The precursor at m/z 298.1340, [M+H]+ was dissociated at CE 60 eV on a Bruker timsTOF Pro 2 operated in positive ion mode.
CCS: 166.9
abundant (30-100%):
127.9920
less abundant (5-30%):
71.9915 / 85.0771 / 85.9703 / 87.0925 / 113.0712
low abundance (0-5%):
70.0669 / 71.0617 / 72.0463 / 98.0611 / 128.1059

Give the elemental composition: C12H19N5O2S. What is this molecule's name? 4-(2,2-dimethylpropanoyl)-N-(1,2,3-thiadiazol-5-yl)piperazine-1-carboxamide. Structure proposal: CC(C)(C)C(=O)N1CCN(C(=O)Nc2cnns2)CC1.
